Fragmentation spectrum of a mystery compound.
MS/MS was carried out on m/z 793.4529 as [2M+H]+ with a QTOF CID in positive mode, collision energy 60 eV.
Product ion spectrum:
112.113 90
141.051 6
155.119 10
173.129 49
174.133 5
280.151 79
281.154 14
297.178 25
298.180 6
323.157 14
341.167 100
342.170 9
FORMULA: C21H30F2N2O3
GROUPS: amide; carbamate; benzene ring; piperidine; aryl fluoride
SMILES: CC(C)(C)OC(=O)NC1CCN(C(=O)CCc2cc(F)ccc2F)CC1(C)C
